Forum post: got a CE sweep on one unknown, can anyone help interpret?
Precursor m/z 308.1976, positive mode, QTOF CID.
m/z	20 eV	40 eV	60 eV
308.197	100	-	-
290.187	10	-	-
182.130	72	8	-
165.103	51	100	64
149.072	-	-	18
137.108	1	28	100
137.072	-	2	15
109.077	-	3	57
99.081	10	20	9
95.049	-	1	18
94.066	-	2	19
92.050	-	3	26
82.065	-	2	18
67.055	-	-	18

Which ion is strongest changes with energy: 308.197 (C16H26N3O3+) at the low end, 137.108 (C8H13N2+) at the high end.
In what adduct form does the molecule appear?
[M+H]+
Candidate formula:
C16H25N3O3
Which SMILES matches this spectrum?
CCc1n[nH]c(=O)c(CNC(=O)C2CCCOC2C)c1CC
